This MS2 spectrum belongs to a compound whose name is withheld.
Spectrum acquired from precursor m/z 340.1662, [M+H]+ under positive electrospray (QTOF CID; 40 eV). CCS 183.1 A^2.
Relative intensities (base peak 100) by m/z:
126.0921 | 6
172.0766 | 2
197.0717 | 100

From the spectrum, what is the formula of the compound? C19H21N3O3. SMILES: O=C(O)CC1CCCN(C(=O)Nc2ccnc(-c3ccccc3)c2)C1.
